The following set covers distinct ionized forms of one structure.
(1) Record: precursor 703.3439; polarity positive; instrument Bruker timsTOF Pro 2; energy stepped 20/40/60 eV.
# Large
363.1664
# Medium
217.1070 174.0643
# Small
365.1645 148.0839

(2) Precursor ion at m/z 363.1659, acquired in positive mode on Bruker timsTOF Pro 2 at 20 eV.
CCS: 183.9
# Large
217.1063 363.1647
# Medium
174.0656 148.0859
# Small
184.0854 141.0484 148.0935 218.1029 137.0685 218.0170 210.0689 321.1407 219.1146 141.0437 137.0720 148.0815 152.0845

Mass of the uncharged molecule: 340.1773 from 703.3439 as [2M+Na]+, 340.1767 from 363.1659 as [M+Na]+.
Formula: C16H20N8O
Fragments: from the [M+Na]+ precursor, 217.1063 C9H14N4NaO+
Smiles: CC(NC(=O)NCCCn1cccn1)c1nnnn1-c1ccccc1
